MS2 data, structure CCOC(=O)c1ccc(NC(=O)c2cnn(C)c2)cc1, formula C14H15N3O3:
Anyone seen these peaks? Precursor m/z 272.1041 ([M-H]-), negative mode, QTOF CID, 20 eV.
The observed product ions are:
strong (>30%): 164.072 [C9H10NO2-] 272.104 [C14H14N3O3-]
medium (5-30%): 81.045 [C4H5N2-] 229.098
weak (<5%): 92.049 [C6H6N-]
Collision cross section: 179.2
